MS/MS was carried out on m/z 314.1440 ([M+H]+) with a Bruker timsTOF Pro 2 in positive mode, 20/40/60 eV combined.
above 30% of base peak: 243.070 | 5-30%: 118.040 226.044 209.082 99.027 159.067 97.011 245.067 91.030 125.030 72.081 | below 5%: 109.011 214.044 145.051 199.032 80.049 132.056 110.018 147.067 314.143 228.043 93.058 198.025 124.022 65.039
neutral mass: 313.1361
precursor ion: C16H20N5S+
fragments: 243.070 C12H11N4S+, 226.044 C12H8N3S+, 118.040 C6H4N3+
neutral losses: C4H9N (pyrrolidine) to 243.070
formula: C16H19N5S
rdbe: 10
groups: tertiary amine, aniline nitrogen, nitrile, pyridine, pyrrolidine, thiophene
smiles: N#Cc1ccc(NCC(c2cccs2)N2CCCC2)nc1N
